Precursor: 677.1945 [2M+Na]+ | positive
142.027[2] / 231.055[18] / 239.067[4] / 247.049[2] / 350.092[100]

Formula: C17H14FN3O3
Smiles: CC(Oc1ccc(F)cc1)C(=O)Nc1nonc1-c1ccccc1
Instrument: Bruker timsTOF Pro 2
Collision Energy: 40 eV
Ccs: 262.6
